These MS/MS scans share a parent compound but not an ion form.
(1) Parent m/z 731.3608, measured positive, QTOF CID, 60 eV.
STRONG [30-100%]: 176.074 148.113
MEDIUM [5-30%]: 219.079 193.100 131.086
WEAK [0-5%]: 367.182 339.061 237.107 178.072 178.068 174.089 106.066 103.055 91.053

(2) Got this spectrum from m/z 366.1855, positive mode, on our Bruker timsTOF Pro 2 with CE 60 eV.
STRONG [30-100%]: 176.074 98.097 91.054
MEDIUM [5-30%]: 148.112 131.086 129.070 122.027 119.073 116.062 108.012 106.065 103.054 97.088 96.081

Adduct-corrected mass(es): 365.1768 from 731.3608 as [2M+H]+; 365.1782 from 366.1855 as [M+H]+.
Q: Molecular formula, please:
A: C18H27N3O3S
Q: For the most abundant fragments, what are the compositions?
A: from the [2M+H]+ precursor, 219.079 C8H15N2O3S+; 193.100 C7H17N2O2S+; 176.074 C7H14NO2S+; 148.113 C10H14N+; 131.086 C10H11+
Q: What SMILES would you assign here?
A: CS(=O)(=O)N1CCC(CNC(=O)NCC2(c3ccccc3)CC2)CC1
